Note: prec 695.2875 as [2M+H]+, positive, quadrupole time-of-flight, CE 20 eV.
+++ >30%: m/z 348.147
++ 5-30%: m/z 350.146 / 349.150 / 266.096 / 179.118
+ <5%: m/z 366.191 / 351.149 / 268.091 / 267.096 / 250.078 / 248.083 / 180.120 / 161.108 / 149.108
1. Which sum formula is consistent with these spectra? C18H22ClN3O2
2. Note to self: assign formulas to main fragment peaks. 348.147 C18H23ClN3O2+; 179.118 C10H15N2O+
3. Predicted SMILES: Cc1ccc(C(=O)NC(c2cnn(C)c2)C2(CO)CCC2)c(Cl)c1
